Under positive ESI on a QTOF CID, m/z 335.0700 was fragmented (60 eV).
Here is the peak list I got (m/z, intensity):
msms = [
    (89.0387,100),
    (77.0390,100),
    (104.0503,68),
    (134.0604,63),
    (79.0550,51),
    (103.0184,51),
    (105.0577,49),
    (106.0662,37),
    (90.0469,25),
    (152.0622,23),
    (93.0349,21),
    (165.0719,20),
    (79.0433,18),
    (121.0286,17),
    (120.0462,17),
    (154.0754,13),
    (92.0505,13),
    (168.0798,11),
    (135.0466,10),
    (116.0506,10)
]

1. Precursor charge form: [M+H]+
2. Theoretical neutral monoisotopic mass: 334.0623
3. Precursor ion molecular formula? C15H15N2O5S+
4. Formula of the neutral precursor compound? C15H14N2O5S
5. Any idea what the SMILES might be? NC(=O)c1cccc(CNS(=O)(=O)c2ccc(C(=O)O)cc2)c1
